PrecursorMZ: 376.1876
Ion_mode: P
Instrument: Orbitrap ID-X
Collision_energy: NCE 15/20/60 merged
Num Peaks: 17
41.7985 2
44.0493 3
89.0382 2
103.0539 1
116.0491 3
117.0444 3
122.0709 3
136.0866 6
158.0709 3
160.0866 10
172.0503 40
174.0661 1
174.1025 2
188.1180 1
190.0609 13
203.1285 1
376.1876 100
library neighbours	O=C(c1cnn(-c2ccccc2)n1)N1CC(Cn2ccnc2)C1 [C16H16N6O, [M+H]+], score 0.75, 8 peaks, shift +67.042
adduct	[M+H]+
candidate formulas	C12H22F5N7O (-0.7 ppm), C20H21N7O (-1.2 ppm), C10H30N7O4PS (-3.8 ppm); 35 CHNOPSFCl formulas within 5 ppm
formula	C20H21N7O
fragments	172.0503 C9H6N3O+; 160.0866 C9H10N3+; 136.0866 C7H10N3+
smiles	O=C(c1cnn(-c2ccccc2)n1)N1CC2CN(c3nccc(C)n3)CC2C1
